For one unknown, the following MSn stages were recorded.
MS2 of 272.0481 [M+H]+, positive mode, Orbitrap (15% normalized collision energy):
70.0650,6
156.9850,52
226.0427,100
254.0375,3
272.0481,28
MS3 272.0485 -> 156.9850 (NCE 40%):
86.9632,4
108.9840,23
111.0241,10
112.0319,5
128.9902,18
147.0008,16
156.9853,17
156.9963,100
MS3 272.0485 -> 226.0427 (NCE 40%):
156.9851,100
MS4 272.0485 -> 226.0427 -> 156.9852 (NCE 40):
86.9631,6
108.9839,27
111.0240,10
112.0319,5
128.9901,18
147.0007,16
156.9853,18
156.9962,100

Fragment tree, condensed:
C12H12ClFNO3+ -(C5H9NO2)-> C7H3ClFO+
C12H12ClFNO3+ -(CH2O2)-> C11H10ClFNO+ -(C4H7N)-> C7H3ClFO+
FORMULA: C12H11ClFNO3
NAME: (2R)-1-(2-chloro-3-fluorobenzoyl)pyrrolidine-2-carboxylic acid
SMILES: O=C(O)C1CCCN1C(=O)c1cccc(F)c1Cl
